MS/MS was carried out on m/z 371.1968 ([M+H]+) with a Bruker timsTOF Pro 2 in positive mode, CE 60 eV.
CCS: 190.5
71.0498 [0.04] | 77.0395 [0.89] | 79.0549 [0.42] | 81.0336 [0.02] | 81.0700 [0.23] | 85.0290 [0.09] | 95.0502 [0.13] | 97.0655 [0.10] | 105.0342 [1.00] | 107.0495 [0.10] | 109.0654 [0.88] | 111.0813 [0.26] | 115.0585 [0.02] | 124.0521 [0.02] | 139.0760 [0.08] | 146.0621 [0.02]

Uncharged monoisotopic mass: 370.1893
From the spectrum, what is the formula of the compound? C21H26N2O4
Determine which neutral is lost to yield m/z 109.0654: C14H18N2O3
Ring/double-bond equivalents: 10
Canonical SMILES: COCC(NC(=O)C1CCN(C(=O)c2ccccc2)CC1)c1ccc(C)o1
